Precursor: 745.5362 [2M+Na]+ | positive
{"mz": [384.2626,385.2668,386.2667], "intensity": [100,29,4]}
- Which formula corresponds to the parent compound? C21H35N3O2
- Which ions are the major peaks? 384.2626 C21H35N3NaO2+
- Instrument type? Bruker timsTOF Pro 2
- Collision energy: 60 eV
- Collision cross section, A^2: 282.5
